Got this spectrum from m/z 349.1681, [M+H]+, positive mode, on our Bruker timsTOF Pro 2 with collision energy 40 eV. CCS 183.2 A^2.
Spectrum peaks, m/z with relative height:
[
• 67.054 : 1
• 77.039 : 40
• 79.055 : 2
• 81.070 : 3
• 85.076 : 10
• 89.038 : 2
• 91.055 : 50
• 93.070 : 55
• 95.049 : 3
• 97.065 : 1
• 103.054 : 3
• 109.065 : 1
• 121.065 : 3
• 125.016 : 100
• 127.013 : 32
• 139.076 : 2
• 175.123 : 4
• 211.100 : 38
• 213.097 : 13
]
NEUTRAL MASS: 348.1605
PRECURSOR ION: C19H26ClN2O2+
FRAGMENTS: 211.100 C11H16ClN2+; 175.123 C11H15N2+; 125.016 C7H6Cl+; 93.070 C7H9+; 91.055 C7H7+; 85.076 C4H9N2+; 77.039 C6H5+
DIAGNOSTIC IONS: 125.016 = chlorobenzyl, 91.055 = benzyl/tropylium, 77.039 = phenyl
FORMULA: C19H25ClN2O2
RDBE: 8
GROUPS: amide; tertiary amine; benzene ring; piperazine; aryl chloride
SMILES: O=C(C1CC12CCOCC2)N1CCN(Cc2ccc(Cl)cc2)CC1
NAME: 1-[(4-chlorophenyl)methyl]-4-{6-oxaspiro[2.5]octane-1-carbonyl}piperazine
